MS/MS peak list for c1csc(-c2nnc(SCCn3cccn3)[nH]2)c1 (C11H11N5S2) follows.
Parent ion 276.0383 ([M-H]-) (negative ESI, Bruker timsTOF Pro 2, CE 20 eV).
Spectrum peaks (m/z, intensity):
strong, > 30 %: 181.9851, 208.0010, 276.0388
medium, 5–30 %: 67.0309
weak, ≤ 5 %: 180.9773
